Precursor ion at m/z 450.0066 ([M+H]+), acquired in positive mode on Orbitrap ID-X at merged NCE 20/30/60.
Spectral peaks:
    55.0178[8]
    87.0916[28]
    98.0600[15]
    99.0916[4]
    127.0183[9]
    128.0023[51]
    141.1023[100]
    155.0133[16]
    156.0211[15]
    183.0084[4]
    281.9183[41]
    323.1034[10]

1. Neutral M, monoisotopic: 449.0003
2. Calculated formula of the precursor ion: C15H18ClIN3O3+
3. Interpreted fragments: 323.1034 C15H18ClN3O3+; 281.9183 C7H6ClINO+; 156.0211 C7H7ClNO+; 141.1023 C7H13N2O+; 128.0023 C6H5ClO+; 98.0600 C5H8NO+; 87.0916 C4H11N2+; 55.0178 C3H3O+
4. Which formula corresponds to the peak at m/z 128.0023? C6H5ClO+
5. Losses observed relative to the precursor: I (an iodine radical) to 323.1034
6. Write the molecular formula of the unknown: C15H17ClIN3O3
7. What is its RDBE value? 8
8. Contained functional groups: amide, phenol, aniline nitrogen, benzene ring, piperazine, aryl chloride
9. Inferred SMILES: c1(O)cc(Cl)c(I)cc1NCC(=O)N1CCN(C(=O)C=C)CC1
10. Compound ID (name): K-Ras(G12C) inhibitor 12
